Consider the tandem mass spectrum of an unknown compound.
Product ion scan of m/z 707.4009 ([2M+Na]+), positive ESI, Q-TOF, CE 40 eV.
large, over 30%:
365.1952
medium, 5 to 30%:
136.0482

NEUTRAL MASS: 342.2056
PRECURSOR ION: C38H52N8NaO4+
FORMULA: C19H26N4O2
GROUPS: urea; benzene ring
SMILES: CC(NC(=O)NC1CC(c2ccccc2)C1)c1nc(C(C)(C)C)no1
